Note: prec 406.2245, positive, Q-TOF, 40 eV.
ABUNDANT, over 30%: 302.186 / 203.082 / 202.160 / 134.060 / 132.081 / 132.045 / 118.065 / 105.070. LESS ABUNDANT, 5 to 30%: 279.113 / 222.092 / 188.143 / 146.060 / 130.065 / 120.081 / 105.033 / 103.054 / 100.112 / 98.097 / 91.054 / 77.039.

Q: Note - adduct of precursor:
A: [M+H]+
Q: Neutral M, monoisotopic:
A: 405.2165
Q: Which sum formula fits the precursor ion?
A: C23H28N5O2+
Q: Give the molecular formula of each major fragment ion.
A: 202.160 C14H20N+; 146.060 C9H8NO+; 134.060 C8H8NO+; 132.081 C9H10N+; 132.045 C8H6NO+; 120.081 C8H10N+; 118.065 C8H8N+; 105.070 C8H9+
Q: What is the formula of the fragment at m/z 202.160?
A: C14H20N+
Q: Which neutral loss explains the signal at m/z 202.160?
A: C9H8N4O2
Q: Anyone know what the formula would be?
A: C23H27N5O2
Q: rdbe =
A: 13
Q: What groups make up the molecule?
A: amide; tertiary amine; benzene ring; piperidine
Q: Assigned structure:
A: CC1CCCCN1Cc1ccccc1CNC(=O)Cn1nnc2ccccc2c1=O
